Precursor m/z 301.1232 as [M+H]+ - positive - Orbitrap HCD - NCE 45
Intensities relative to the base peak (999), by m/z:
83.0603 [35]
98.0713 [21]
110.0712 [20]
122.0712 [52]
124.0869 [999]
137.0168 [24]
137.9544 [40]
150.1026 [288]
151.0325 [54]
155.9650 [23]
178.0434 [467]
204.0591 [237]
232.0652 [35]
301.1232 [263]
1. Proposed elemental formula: C14H16N6S
2. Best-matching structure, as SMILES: Cn1ccnc1N1CCN(c2nc3cnccc3s2)CC1
